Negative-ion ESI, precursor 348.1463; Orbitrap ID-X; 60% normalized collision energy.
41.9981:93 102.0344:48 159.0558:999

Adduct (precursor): [M-H]-
What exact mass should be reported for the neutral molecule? 349.1539
Which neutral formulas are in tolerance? C19H27NOS2 (+0.5 ppm), C19H19N5O2 (-0.9 ppm), C10H21FN9O2P (-1.2 ppm), C9H25F2N7OS2 (+1.6 ppm), C14H19F4N5O (+2.9 ppm); 27 CHNOPSFCl formulas within 5 ppm
Molecular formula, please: C19H19N5O2
Which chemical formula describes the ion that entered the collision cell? C19H18N5O2-
Peak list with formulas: 159.0558 C9H7N2O-, 102.0344 C7H4N-, 41.9981 CNO-
Present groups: amide; benzene ring; pyridine; pyrrolidine
Structure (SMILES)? O=C(Cc1n[nH]c(=O)c2ccccc12)NC1CCN(c2ccccn2)C1
